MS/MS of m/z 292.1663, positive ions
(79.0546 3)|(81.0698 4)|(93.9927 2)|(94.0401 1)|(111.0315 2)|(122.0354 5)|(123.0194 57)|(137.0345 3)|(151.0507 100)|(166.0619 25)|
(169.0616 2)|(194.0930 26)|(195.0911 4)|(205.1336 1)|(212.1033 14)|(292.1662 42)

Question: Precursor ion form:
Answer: [M+H]+
Question: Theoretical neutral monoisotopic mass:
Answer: 291.1583
Question: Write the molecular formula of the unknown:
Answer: C15H21N3O3
Question: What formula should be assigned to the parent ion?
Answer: C15H22N3O3+
Question: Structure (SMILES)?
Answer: O=C(c1cnn2c1OCCC2)N1CCOCC12CCCC2
Question: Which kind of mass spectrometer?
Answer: Bruker timsTOF Pro 2
Question: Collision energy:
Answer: stepped 20/40/60 eV
Question: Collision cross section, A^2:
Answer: 167.6
